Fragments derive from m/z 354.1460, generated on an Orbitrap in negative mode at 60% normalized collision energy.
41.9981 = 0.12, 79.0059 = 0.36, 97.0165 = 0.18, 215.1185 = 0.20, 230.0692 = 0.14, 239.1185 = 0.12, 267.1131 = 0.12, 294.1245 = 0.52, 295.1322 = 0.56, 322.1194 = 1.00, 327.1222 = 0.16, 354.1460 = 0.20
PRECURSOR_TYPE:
[M-H]-
What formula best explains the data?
C19H21N3O4
Main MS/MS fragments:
327.1222 C17H17N3O4-; 322.1194 C18H16N3O3-; 294.1245 C17H16N3O2-; 267.1131 C16H15N2O2-; 230.0692 C12H10N2O3-; 79.0059 C4HNO-; 41.9981 CNO-
From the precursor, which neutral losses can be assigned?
CH4O (methanol) to 322.1194
Diagnostic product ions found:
41.9981 = cyanate
Identify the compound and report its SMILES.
COC(=O)Cc1cc(=O)n(-c2ccc(C(=O)N3C4CCC3CC4)cc2)[nH]1
